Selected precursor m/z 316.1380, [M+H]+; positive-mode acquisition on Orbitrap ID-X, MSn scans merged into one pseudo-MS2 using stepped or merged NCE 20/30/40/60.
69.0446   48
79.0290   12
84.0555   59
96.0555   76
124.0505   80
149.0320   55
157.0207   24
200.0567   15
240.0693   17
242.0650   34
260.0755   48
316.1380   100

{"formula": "C13H16F3N5O", "smiles": "CCCCn1nccc1NC(=O)Cn1ccc(C(F)(F)F)n1"}
